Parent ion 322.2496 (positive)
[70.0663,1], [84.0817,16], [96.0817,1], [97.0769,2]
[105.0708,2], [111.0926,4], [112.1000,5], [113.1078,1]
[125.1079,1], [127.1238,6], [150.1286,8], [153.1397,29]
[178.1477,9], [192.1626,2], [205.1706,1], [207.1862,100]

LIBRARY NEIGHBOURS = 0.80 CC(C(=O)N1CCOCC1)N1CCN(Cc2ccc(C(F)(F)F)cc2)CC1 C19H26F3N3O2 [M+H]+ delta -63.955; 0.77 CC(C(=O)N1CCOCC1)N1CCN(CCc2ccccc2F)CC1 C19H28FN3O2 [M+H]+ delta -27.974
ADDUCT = [M+H]+
NEUTRAL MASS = 321.2416
FORMULA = C18H31N3O2
FRAGMENTS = 207.1862 C13H23N2+, 178.1477 C11H18N2+, 153.1397 C9H17N2+, 150.1286 C10H16N+, 127.1238 C7H15N2+, 112.1000 C6H12N2+, 111.0926 C6H11N2+, 84.0817 C5H10N+
SMILES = CC(C(=O)N1CCOCC1)N1CCN(CC2CC=CCC2)CC1
INSTRUMENT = Bruker timsTOF Pro 2
COLLISION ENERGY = 40 eV
CCS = 179.1
